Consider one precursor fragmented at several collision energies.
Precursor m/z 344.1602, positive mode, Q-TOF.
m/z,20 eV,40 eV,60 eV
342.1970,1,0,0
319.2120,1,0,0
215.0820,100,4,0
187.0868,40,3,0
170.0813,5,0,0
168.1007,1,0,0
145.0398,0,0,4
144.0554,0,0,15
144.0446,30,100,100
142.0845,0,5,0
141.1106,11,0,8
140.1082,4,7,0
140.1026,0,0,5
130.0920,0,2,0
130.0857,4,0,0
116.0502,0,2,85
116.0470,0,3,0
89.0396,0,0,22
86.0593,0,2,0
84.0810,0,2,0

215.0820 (C12H11N2O2+) rules the low-energy spectrum, and 144.0446 (C9H6NO+) rules the high-energy one.
Question: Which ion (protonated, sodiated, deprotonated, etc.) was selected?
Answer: [M+H]+
Question: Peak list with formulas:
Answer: 215.0820 C12H11N2O2+; 187.0868 C11H11N2O+; 144.0446 C9H6NO+; 116.0502 C8H6N+; 89.0396 C7H5+
Question: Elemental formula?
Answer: C18H21N3O4
Question: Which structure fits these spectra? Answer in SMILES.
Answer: CN(CC(=O)N1CCCC(C(=O)O)C1)C(=O)c1cccc(CC#N)c1
Question: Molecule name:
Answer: 1-(2-{1-[3-(cyanomethyl)phenyl]-N-methylformamido}acetyl)piperidine-3-carboxylic acid
